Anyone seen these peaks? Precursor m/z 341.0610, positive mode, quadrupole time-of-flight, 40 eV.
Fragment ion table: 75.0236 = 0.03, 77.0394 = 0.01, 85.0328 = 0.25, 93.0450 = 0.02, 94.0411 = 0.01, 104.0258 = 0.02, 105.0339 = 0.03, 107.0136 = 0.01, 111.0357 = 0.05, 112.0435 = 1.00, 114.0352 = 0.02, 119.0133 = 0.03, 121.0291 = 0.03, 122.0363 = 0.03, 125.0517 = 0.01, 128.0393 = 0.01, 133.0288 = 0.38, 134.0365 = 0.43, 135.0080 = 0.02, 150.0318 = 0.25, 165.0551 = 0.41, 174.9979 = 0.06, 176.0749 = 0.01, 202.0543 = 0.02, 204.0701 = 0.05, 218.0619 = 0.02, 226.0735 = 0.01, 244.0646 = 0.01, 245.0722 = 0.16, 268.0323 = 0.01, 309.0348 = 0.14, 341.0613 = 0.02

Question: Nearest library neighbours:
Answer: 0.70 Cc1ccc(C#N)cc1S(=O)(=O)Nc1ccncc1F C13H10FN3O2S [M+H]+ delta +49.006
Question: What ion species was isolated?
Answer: [M+H]+
Question: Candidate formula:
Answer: C14H13FN2O5S
Question: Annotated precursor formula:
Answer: C14H14FN2O5S+
Question: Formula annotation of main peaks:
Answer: 309.0348 C13H10FN2O4S+, 174.9979 C5H4FN2O2S+, 165.0551 C9H9O3+, 134.0365 C8H6O2+, 133.0288 C8H5O2+, 122.0363 C7H6O2+, 119.0133 C7H3O2+, 111.0357 C5H4FN2+
Question: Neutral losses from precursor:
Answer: CH4O (methanol) to 309.0348
Question: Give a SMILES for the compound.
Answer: COC(=O)c1ccc(S(=O)(=O)Nc2ccncc2F)cc1OC
